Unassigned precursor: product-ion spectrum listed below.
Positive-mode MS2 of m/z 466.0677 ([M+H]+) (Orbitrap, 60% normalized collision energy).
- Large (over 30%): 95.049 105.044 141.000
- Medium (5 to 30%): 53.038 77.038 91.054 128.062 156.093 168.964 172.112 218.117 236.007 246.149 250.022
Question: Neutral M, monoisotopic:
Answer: 465.0609
Question: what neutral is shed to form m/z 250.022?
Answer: C9H12O4S
Question: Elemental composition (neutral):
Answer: C21H24BrNO4S
Question: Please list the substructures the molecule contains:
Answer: ester, sulfonamide, benzene ring, piperidine, aryl bromide
Question: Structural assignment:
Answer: CCOC(=O)C1(Cc2ccccc2Br)CCN(S(=O)(=O)c2ccccc2)CC1
